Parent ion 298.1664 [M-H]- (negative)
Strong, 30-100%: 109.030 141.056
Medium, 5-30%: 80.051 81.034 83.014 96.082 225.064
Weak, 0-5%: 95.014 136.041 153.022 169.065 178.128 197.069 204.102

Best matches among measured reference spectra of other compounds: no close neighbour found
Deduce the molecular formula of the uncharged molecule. C15H25NO5
Assigned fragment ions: 225.064 C10H11NO5-, 141.056 C7H9O3-, 109.030 C6H5O2-, 96.082 C6H10N-, 81.034 C5H5O-
Canonical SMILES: COC(OC)c1ccc(C(=O)NC(CO)CC(C)(C)C)o1
Which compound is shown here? 5-(dimethoxymethyl)-N-(1-hydroxy-4,4-dimethylpentan-2-yl)furan-2-carboxamide
Which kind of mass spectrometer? Bruker timsTOF Pro 2
Which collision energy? 40 eV
CCS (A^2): 178.6
